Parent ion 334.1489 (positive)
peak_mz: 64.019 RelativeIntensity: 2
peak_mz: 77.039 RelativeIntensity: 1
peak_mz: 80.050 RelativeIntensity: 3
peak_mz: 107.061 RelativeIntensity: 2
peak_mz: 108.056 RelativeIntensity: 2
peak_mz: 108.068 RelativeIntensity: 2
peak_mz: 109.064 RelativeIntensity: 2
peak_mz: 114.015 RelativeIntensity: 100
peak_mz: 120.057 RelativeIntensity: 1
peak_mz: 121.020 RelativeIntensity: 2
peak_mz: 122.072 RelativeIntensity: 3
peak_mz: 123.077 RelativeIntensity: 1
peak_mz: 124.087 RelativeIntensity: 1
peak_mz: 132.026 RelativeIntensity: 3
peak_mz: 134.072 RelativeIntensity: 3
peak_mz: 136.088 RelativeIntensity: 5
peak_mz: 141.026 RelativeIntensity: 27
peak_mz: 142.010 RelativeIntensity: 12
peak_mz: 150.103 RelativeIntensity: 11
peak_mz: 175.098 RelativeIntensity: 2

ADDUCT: [M+H]+
CANDIDATE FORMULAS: C16H17F2N5O (+4.5 ppm), C16H25F2NS2 (+5.9 ppm), C8H21F2N7O3S (+6.5 ppm), C12H20FN5O5 (-9.7 ppm), C11H20FN7O2S (+9.9 ppm); 47 CHNOPSFCl formulas within 10 ppm
FORMULA: C16H17F2N5O
GROUPS: amide, pyridine, piperazine, pyrazole, aryl fluoride
SMILES: O=C(c1ncc(F)cc1F)N1CCN(c2cc(C3CC3)n[nH]2)CC1
INSTRUMENT: Bruker timsTOF Pro 2
COLLISION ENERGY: 60 eV
CCS: 172.8
